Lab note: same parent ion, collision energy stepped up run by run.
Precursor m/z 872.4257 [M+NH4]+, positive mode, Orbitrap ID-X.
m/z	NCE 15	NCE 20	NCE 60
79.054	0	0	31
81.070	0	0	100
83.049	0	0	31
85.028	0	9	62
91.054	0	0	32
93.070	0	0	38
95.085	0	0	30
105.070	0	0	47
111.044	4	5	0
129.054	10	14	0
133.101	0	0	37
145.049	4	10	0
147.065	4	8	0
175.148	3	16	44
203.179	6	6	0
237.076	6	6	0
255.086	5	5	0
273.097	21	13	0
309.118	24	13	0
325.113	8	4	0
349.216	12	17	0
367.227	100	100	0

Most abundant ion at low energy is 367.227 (C24H31O3+); at high energy it is 81.070 (C6H9+).
Label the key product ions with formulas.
367.227 C24H31O3+; 349.216 C24H29O2+; 309.118 C12H21O9+; 273.097 C12H17O7+; 175.148 C13H19+; 145.049 C6H9O4+; 133.101 C10H13+; 129.054 C6H9O3+
Best-fit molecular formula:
C42H62O18
What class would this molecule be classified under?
Lipids and lipid-like molecules > Steroids and steroid derivatives > Steroid lactones
Canonical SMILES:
C1(O)C(O)C(CO)OC(OC2C(O)C(CO)OC(OC3C=C4CCC5C(CCC6(C)C(c7ccc(=O)oc7)CCC56O)C4(C)CC3)C2O)C1OC1OC(C)C(O)C(O)C1O
